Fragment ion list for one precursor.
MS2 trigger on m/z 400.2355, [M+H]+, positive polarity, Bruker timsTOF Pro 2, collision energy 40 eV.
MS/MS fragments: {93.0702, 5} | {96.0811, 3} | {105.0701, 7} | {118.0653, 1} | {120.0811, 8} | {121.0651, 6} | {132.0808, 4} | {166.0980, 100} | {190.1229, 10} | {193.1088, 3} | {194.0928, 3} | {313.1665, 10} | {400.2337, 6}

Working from [M+H]+: M = 400.2355 - 1.0073 = 399.2282 Da.
Accurate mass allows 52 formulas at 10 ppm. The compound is C21H29N5O3 (+3.0 ppm, 10 rings plus double bonds).
Interpretation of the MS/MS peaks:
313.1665 C17H21N4O2+, loss of morpholine (C4H9NO)
190.1229 C12H16NO+, loss of C9H14N4O2
166.0980 C8H12N3O+, loss of C13H18N2O2
132.0808 C9H10N+, loss of C12H20N4O3
120.0811 C8H10N+, loss of C13H20N4O3
105.0701 C8H9+, loss of C13H21N5O3
93.0702 C7H9+, loss of C14H21N5O3
Suggested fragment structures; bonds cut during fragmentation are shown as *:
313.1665 *Cc1ccccc1CNC(=O)Cn1nc2n(c1=O)CCCCC2
190.1229 *Cc1ccccc1CN1CCOCC1
166.0980 *Cn1nc2n(c1=O)CCCCC2
120.0811 *Cc1ccccc1CN*
Result: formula C21H29N5O3, SMILES O=C(Cn1nc2n(c1=O)CCCCC2)NCc1ccccc1CN1CCOCC1
